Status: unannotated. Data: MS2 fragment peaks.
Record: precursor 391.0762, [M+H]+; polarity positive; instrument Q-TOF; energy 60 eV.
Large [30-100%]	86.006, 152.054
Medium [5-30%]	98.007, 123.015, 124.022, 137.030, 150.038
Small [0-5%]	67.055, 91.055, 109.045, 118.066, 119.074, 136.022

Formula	C16H17F3N2O2S2
Smiles	O=S(=O)(NC1(c2nccs2)CCCC1)c1ccc(CC(F)(F)F)cc1
